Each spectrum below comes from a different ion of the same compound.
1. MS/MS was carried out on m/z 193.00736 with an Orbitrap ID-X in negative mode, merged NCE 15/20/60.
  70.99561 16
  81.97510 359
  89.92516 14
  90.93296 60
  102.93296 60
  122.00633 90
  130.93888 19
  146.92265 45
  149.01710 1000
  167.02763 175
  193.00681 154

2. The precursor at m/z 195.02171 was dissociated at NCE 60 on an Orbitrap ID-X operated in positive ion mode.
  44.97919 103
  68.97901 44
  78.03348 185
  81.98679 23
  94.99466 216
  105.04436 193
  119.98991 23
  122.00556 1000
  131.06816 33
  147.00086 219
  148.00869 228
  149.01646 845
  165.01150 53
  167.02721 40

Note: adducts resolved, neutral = 194.0146 from 193.00736 as [M-H]-; 194.0144 from 195.02171 as [M+H]+.
Empirical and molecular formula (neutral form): C8H6N2O2S. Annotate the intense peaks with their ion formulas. from the [M-H]- precursor, 149.01710 C7H5N2S-. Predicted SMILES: Cc1csc2c(C(=O)O)ncnc12.
